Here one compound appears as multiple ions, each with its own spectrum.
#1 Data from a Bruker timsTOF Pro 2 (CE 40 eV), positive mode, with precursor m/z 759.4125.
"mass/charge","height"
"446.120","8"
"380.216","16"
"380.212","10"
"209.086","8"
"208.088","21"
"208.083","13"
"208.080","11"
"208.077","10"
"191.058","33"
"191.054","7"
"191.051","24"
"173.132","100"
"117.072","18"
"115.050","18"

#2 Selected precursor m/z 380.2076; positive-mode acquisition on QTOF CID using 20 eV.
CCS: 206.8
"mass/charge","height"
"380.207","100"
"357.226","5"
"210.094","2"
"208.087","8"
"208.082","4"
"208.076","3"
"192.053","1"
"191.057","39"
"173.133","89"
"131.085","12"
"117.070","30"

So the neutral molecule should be 379.2026 from 759.4125 as [2M+H]+, 379.2003 from 380.2076 as [M+H]+.
formula: C21H25N5O2
fragments: from the [2M+H]+ precursor, 208.083 C8H10N5O2+; 191.058 C8H7N4O2+; 173.132 C13H17+
smiles: Cn1ncc2c(=O)n(CC(=O)NC3CC(C)(C)CCc4ccccc43)cnc21
